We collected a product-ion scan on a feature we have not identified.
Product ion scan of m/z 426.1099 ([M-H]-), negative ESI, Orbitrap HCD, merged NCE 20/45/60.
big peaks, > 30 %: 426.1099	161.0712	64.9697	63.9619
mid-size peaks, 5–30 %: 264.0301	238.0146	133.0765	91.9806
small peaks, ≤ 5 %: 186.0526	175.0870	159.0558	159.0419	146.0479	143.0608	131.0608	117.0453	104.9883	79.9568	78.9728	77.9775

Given [M-H]-, one obtains M = 426.1099 + 1.0073 = 427.1172 Da.
Only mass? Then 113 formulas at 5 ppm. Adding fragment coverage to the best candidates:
C17H17N9O3S -0.8 ppm, 100%
C13H21F3N7O2PS +1.1 ppm, 99%
C19H20F3N3O3S -1.3 ppm, 100%
C14H26N3O8PS -1.5 ppm, 100%
On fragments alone C19H20F3N3O3S and C17H17N9O3S are a draw. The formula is C19H20F3N3O3S (-1.3 ppm, RDBE 10).
My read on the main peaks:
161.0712 C9H9N2O-, loss of C10H10F3NO2S
133.0765 C8H9N2-, loss of C11H10F3NO3S
91.9806 CH2NO2S-, loss of C18H17F3N2O
64.9697 HO2S-, loss of C19H18F3N3O
63.9619 O2S-, loss of C19H19F3N3O
Match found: C19H20F3N3O3S / Cc1nn(CCNS(=O)(=O)Cc2ccc(C(F)(F)F)cc2)c(C)c1-c1ccco1
